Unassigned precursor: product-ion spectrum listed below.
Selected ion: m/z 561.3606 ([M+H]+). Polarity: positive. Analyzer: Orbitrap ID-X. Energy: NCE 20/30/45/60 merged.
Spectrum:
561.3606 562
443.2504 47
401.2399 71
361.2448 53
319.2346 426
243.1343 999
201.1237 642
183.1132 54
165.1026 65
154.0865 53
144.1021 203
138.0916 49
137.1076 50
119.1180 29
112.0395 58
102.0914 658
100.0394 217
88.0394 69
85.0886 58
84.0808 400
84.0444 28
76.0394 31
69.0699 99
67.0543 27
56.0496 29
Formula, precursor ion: C25H49N6O8+
Note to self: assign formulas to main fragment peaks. 319.2346 C14H31N4O4+; 243.1343 C11H19N2O4+; 201.1237 C9H17N2O3+; 144.1021 C7H14NO2+; 102.0914 C5H12NO+; 100.0394 C4H6NO2+; 84.0808 C5H10N+; 69.0699 C5H9+
Which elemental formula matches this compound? C25H48N6O8
What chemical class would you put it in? Carboxylic acids and derivatives / Carboxylic acid derivatives
Substructure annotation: amide; primary amine
Connectivity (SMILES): O=C(C)N(O)CCCCCNC(=O)CCC(=O)N(O)CCCCCNC(=O)CCC(=O)N(O)CCCCCN
State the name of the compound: deferoxamine
